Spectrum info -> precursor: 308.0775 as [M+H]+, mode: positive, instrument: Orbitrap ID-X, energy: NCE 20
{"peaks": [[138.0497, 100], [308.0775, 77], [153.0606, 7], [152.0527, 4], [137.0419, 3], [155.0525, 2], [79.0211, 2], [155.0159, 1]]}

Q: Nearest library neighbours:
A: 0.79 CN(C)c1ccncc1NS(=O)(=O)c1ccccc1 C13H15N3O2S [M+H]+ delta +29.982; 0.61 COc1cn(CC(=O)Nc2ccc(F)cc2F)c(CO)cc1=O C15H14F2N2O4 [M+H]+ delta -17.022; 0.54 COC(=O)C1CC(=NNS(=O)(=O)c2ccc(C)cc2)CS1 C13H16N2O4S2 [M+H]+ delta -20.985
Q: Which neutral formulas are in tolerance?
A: C9H16F3NO5S (+0.3 ppm), C7H19ClFN5OS2 (-0.4 ppm), C15H17NO2S2 (+0.5 ppm), C12H18FNO3S2 (-3.2 ppm); 31 CHNOPSFCl formulas within 5 ppm
Q: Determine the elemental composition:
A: C15H17NO2S2
Q: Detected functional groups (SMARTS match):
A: sulfonamide, benzene ring
Q: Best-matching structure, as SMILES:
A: Cc1ccc(S(C)=NS(=O)(=O)c2ccc(C)cc2)cc1
